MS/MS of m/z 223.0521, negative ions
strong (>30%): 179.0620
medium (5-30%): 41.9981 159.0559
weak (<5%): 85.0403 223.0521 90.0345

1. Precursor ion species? [M-H]-
2. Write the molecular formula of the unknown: C10H9FN2O3
3. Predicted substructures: carboxylic acid; urea; benzene ring; aryl fluoride
4. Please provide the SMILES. O=C(O)c1cc(N2CCNC2=O)ccc1F
5. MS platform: Orbitrap ID-X
6. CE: merged NCE 15/20/60
